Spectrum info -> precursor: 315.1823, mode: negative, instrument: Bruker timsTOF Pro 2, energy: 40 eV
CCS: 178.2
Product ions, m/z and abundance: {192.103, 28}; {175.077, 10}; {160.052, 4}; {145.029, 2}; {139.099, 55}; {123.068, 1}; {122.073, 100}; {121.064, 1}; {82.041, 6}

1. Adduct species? [M-H]-
2. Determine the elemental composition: C17H24N4O2
3. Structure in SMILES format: CCC(NC(=O)CC(C)c1cccc(OC)c1)c1nc(C)n[nH]1
4. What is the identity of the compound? 3-(3-methoxyphenyl)-N-[1-(3-methyl-1H-1,2,4-triazol-5-yl)propyl]butanamide
